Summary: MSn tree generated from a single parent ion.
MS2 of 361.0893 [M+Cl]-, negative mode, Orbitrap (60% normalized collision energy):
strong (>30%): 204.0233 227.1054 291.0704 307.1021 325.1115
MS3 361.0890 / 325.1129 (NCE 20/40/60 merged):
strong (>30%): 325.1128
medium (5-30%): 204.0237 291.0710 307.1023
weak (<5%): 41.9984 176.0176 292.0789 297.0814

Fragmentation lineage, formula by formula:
C17H18ClN4OS-, minus ClH gives C17H17N4OS-
formula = C17H18N4OS
name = 3-(DIMETHYLAMINO)-N-[2-METHYL-5-(1H-PYRAZOL-5-YL)THIOPHEN-3-YL]BENZAMIDE
smiles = Cc1sc(-c2ccn[nH]2)cc1NC(=O)c1cccc(N(C)C)c1
